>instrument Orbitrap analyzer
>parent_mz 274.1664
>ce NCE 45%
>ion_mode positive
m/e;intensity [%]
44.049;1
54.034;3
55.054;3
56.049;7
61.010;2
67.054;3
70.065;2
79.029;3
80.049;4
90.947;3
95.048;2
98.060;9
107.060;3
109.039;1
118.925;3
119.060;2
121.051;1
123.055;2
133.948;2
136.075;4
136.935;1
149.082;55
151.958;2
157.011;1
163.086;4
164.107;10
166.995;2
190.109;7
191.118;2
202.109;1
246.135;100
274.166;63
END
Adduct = [M+H]+
Formula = C14H19N5O
Smiles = C1CN(c2ccc3nnc(CC)n3n2)CC2(CCC2)O1
